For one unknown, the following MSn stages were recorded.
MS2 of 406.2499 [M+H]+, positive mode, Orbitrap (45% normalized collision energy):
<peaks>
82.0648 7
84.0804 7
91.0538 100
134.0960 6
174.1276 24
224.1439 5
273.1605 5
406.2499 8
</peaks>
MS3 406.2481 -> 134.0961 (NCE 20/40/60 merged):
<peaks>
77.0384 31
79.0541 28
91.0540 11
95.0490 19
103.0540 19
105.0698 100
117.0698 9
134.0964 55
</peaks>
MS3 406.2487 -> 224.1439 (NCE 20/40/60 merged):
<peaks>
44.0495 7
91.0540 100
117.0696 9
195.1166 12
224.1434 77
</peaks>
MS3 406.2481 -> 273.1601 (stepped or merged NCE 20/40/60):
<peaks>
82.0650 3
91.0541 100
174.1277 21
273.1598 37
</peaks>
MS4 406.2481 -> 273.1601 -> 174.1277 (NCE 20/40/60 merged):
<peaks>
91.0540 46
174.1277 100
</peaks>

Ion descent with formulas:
C25H32N3O2+ -(C16H20N2O2)-> C9H12N+
C25H32N3O2+ -(C9H11N)-> C16H21N2O2+ -(C4H5NO2)-> C12H16N+
{"formula": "C25H31N3O2", "smiles": "O=C(NC1CCN(Cc2ccccc2)CC1)C1CC(=O)N(CCc2ccccc2)C1", "name": "N-(1-BENZYLPIPERIDIN-4-YL)-5-OXO-1-(2-PHENYLETHYL)PYRROLIDINE-3-CARBOXAMIDE"}
